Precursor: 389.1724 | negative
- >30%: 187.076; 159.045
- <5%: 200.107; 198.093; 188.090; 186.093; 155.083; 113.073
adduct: [M+HCOO]-
candidate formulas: C19H24N2O4 (+1.7 ppm), C15H28F3O3P (+4.0 ppm), C14H25ClN6O2 (+4.2 ppm), C24H24O2 (-10.0 ppm); 51 CHNOPSFCl formulas within 10 ppm
formula: C19H24N2O4
fragments: 187.076 C12H11O2-; 159.045 C10H7O2-; 113.073 C5H9N2O-
groups: amide, benzene ring, furan
smiles: CCCNC(=O)CNC(=O)COc1ccc2oc3c(c2c1)CCCC3
name: 2-{8-oxatricyclo[7.4.0.0,2,7]trideca-1(9),2,4,6-tetraen-4-yloxy}-N-[(propylcarbamoyl)methyl]acetamide
instrument: Bruker timsTOF Pro 2
collision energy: 60 eV
ccs: 193.0
